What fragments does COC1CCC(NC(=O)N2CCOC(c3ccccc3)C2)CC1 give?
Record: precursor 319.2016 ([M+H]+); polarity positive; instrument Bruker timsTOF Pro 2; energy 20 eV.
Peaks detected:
strong (>30%): 164.1075 [C10H14NO+] 319.2021 [C18H27N2O3+]
medium (5-30%): 190.0868 [C11H12NO2+] 207.1133 [C11H15N2O2+] 287.1762 [C17H23N2O2+]
Collision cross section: 181.6
